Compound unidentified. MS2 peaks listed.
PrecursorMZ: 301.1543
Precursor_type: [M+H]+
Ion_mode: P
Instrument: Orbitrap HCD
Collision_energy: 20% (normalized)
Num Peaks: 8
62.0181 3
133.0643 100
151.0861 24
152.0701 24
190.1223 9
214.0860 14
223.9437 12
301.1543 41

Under [M+H]+, neutral M equals 301.1543 - 1.0073 = 300.1470 Da.
The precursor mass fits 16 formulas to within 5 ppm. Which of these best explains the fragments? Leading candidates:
C17H20N2O3 -1.2 ppm, 91%
C12H21ClN6O +1.6 ppm, 91%
C11H21N6O2P +2.2 ppm, 91%
Candidate C17H20N2O3 preferred (-1.2 ppm, RDBE 9); candidates such as C12H21ClN6O achieve the same coverage only with more heteroatom kinds.
Explained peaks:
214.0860 C13H12NO2+, loss of C4H9NO
190.1223 C12H16NO+, loss of C5H5NO2
152.0701 C8H10NO2+, loss of C9H11NO
151.0861 C8H11N2O+, loss of C9H10O2
133.0643 C9H9O+, loss of C8H12N2O2
Which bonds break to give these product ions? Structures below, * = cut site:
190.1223 *CCCNC(=O)c1ccc(C)c(C)c1
152.0701 *CCCNC(=O)c1ccco1
133.0643 *C(=O)c1ccc(C)c(C)c1
Identification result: N-{3-[(3,4-dimethylbenzoyl)amino]propyl}-2-furamide (C17H20N2O3) with SMILES Cc1ccc(C(=O)NCCCNC(=O)c2ccco2)cc1C.
